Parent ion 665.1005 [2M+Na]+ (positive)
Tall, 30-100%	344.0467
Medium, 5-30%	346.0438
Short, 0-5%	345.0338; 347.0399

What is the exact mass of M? 321.0568. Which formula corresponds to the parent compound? C16H13ClFNO3. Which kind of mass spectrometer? Bruker timsTOF Pro 2. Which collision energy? 20 eV. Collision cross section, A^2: 236.5.
